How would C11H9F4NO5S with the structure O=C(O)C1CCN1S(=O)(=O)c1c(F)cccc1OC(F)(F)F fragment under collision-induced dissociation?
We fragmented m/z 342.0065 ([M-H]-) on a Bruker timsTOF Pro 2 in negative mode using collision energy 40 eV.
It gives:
91.018|100%, 84.990|51%, 177.017|19%, 111.024|15%
